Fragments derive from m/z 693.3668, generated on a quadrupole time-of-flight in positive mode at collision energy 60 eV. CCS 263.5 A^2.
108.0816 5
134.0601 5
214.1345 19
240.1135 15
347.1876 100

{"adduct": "[2M+H]+", "neutral_mass": "346.1794", "formula": "C21H22N4O", "precursor_ion": "C42H45N8O2+", "groups": "amide; benzene ring; imidazole", "smiles": "O=C(Nc1cccc(-c2cn3c(n2)CCCC3)c1)c1cc[nH]c1C1CC1"}
